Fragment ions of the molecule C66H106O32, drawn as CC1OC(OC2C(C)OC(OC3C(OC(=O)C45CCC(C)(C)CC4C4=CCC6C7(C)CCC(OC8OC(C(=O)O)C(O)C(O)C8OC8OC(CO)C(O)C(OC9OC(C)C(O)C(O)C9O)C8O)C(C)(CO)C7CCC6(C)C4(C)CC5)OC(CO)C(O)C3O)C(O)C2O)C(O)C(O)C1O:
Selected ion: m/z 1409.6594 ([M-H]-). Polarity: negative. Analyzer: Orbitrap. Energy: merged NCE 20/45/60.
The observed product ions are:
71.0134 | 41.9 <C3H3O2->; 85.0292 | 61.4 <C4H5O2->; 99.0084 | 43.0 <C4H3O3->; 113.0242 | 100.0 <C5H5O3->
